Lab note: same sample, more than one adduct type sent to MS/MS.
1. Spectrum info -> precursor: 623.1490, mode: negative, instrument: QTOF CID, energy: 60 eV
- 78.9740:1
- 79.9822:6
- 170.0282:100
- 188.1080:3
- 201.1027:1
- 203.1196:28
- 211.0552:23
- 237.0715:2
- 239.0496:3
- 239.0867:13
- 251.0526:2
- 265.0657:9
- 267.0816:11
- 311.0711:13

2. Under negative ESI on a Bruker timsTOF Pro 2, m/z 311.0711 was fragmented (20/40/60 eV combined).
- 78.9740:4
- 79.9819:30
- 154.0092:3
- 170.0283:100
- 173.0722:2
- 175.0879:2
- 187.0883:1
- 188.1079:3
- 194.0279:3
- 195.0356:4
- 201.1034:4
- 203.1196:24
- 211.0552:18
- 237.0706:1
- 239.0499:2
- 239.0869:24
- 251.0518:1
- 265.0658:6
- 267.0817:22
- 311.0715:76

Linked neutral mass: 312.0781 from 623.1490 as [2M-H]-; 312.0784 from 311.0711 as [M-H]-
1. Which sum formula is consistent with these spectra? C13H16N2O5S
2. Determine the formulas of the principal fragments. from the [M-H]- precursor, 267.0817 C12H15N2O3S-; 239.0869 C11H15N2O2S-; 211.0552 C9H11N2O2S-; 170.0283 C7H8NO2S-; 79.9819 H2NO2S-
3. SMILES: Cc1cc(C(=O)N2CCCC2C(=O)O)ccc1S(N)(=O)=O
